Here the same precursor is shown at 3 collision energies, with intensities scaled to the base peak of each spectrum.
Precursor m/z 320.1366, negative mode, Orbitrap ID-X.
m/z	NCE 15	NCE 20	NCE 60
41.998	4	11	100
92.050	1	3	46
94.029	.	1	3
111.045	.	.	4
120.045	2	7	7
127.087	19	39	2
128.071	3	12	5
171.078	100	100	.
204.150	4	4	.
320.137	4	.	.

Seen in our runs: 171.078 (C7H11N2O3-) tops the low-energy scan, 41.998 (CNO-) tops the high-energy scan.
adduct	[M-H]-
formula	C14H19N5O4
smiles	[N-]=[N+]=Nc1ccccc1COC(=O)NCCCCC(N)C(=O)O
